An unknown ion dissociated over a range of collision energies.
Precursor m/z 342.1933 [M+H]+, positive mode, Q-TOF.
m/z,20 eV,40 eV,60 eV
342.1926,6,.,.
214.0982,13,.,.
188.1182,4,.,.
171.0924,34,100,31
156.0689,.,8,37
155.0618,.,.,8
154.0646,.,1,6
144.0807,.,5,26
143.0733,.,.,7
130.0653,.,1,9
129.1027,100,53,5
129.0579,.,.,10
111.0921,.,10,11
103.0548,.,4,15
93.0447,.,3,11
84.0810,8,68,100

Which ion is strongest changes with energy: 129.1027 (C6H13N2O+) at the low end, 84.0810 (C5H10N+) at the high end.
fragments: 214.0982 C12H12N3O+; 171.0924 C11H11N2+; 156.0689 C10H8N2+; 129.1027 C6H13N2O+; 129.0579 C9H7N+; 111.0921 C6H11N2+; 103.0548 C8H7+; 93.0447 C5H5N2+
formula: C18H23N5O2
smiles: CC(NC(=O)NC1C(=O)NCCC1C)c1ccccc1-n1cccn1
